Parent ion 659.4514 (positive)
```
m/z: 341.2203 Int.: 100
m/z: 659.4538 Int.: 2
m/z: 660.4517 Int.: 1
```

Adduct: [2M+Na]+
Neutral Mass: 318.2307
Formula: C19H30N2O2
Instrument: Bruker timsTOF Pro 2
Collision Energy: 20/40/60 eV combined
Ccs: 255.6
